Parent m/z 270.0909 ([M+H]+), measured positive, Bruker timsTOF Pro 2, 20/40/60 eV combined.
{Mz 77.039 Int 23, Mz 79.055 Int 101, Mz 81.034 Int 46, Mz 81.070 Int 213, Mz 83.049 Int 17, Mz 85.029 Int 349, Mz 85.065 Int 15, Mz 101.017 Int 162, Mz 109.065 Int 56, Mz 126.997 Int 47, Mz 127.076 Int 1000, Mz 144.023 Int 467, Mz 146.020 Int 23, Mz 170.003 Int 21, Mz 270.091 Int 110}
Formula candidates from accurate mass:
C9H9F2N7O (-0.2 ppm), C11H15N3O3S (+0.8 ppm), C8H16FN3O4S (-3.5 ppm), C9H14F3N3OS (+9.9 ppm); 28 CHNOPSFCl formulas within 10 ppm
So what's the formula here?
C11H15N3O3S
Annotate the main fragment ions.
144.023 C4H6N3OS+; 127.076 C7H11O2+; 126.997 C4H3N2OS+; 109.065 C7H9O+; 101.017 C3H5N2S+; 85.029 C4H5O2+; 81.070 C6H9+; 79.055 C6H7+
What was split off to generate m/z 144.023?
C7H10O2
Structure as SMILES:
NC(=O)c1cnc(NC(=O)CCC2CCCO2)s1
Identity:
2-[3-(oxolan-2-yl)propanamido]-1,3-thiazole-5-carboxamide
